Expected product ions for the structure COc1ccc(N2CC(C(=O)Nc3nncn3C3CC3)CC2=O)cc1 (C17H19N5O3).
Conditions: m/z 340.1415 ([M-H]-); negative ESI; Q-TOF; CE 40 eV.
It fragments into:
82.028 60
83.036 387
121.052 120
123.020 164
123.068 193
134.025 96
161.048 287
161.083 80
164.034 102
165.042 245
176.072 59
177.078 179
188.046 64
189.044 128
201.043 242
204.066 353
205.073 999
216.067 179
243.065 142
258.088 423
CCS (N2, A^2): 188.3
